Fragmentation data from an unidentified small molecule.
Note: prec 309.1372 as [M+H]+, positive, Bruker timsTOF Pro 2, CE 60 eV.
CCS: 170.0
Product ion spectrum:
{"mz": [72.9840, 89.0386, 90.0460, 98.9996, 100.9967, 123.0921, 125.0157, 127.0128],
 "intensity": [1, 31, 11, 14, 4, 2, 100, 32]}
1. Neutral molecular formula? C16H21ClN2O2
2. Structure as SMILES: Cc1nn(CC(O)COCc2ccc(Cl)cc2)c(C)c1C
